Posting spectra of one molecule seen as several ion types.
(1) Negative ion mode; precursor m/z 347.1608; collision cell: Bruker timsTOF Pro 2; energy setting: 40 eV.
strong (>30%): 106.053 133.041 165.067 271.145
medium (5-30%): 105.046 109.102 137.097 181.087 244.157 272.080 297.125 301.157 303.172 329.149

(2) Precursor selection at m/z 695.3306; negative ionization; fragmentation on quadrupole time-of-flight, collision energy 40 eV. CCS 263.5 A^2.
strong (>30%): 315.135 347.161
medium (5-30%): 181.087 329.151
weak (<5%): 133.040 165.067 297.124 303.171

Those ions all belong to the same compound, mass 348.1681 from 347.1608 as [M-H]-; 348.1689 from 695.3306 as [2M-H]-.
{"formula": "C18H24N2O5", "fragments": "from the [M-H]- precursor, 303.172 C17H23N2O3-; 271.145 C16H19N2O2-; 181.087 C10H13O3-; 165.067 C8H9N2O2-; 133.041 C7H5N2O-", "smiles": "COC(=O)Nc1ccc(NC(=O)CC2(C(=O)O)CCCCCC2)cc1"}
